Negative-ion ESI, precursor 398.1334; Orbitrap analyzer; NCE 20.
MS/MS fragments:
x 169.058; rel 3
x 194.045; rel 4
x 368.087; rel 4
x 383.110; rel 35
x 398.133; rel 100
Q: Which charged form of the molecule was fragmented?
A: [M-H]-
Q: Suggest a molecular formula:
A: C18H20F3N3O4
Q: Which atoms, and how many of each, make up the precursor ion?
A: C18H19F3N3O4-
Q: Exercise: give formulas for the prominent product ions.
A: 383.110 C17H16F3N3O4-, 368.087 C16H13F3N3O4-, 194.045 C9H8NO4-
Q: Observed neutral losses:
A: CH3 (a methyl radical) to 383.110
Q: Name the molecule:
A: 2-[3-(trifluoromethyl)-5,6-dihydrocyclopenta[c]pyrazol-1(4H)-yl]-N-(3,4,5-trimethoxyphenyl)acetamide
Q: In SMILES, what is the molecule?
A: COc1cc(NC(=O)Cn2nc(C(F)(F)F)c3c2CCC3)cc(OC)c1OC
